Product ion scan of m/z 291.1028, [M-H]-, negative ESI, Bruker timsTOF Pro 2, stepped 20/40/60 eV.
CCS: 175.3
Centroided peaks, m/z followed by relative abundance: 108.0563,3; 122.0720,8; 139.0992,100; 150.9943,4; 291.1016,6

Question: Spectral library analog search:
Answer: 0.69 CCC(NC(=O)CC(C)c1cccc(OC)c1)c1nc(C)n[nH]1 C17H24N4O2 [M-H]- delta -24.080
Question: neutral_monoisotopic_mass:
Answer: 292.1091
Question: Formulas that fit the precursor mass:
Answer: C11H17F5O3 (+1.0 ppm), C17H18F2S (+1.2 ppm), C14H17ClN4O (+3.4 ppm), C8H19ClF2N4O3 (-4.4 ppm), C8H18F2N2O7 (+6.4 ppm); 37 CHNOPSFCl formulas within 10 ppm
Question: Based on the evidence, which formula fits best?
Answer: C14H17ClN4O
Question: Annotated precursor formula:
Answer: C14H16ClN4O-
Question: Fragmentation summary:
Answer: 150.9943 C8H4ClO-, 139.0992 C6H11N4-, 122.0720 C6H8N3-, 108.0563 C5H6N3-
Question: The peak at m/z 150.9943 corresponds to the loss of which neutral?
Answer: C6H12N4
Question: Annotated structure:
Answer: CCC(NC(=O)Cc1cccc(Cl)c1)c1nc(C)n[nH]1
Question: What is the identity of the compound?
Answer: 2-(3-chlorophenyl)-N-[1-(3-methyl-1H-1,2,4-triazol-5-yl)propyl]acetamide
